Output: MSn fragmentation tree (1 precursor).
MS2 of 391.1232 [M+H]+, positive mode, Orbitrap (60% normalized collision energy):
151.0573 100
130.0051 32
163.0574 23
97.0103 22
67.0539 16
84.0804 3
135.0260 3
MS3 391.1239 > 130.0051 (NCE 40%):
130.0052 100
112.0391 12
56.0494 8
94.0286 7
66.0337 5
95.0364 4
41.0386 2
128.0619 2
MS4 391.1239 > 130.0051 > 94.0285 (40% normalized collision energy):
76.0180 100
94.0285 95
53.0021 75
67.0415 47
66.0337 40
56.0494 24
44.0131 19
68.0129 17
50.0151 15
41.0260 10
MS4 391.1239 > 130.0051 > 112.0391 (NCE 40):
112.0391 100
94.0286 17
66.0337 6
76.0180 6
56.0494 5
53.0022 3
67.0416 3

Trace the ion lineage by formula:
C20H24ClN2O2S+ -(C15H19NOS)-> C5H5ClNO+ -(ClH)-> C5H4NO+
Best-fit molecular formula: C20H23ClN2O2S
Structure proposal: N1(C(=O)C2(c3cccs3)CCCC2)CCC(Oc2ccncc2Cl)CC1
